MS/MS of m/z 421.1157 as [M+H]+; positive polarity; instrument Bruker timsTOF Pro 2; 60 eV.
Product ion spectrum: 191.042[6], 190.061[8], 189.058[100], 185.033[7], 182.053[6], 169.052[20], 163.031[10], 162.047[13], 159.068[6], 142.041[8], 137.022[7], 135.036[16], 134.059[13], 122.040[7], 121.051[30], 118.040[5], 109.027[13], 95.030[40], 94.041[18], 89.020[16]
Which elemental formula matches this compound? C17H12F4N8O. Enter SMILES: Fc1cccc(-c2noc(C3(C(F)(F)F)CCN(c4nccn5nnnc45)C3)n2)c1.
